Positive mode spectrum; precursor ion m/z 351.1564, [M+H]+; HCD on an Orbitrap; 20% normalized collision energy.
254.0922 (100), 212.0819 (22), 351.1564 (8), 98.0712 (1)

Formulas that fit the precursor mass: C18H18N6O2 (0.0 ppm), C15H22ClF3N4 (+1.8 ppm), C15H19FN6O3 (-3.3 ppm), C14H27Cl2F3N2 (-3.5 ppm), C17H22N2O6 (+3.8 ppm); 34 CHNOPSFCl formulas within 5 ppm. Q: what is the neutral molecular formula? C18H18N6O2. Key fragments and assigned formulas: 254.0922 C14H12N3O2+; 212.0819 C12H10N3O+. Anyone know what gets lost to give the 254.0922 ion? C4H7N3. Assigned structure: Cc1nc2c3ccccc3[nH]n2c(=O)c1CCC(=O)Nc1cnn(C)c1. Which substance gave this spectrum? EiM08-38283.
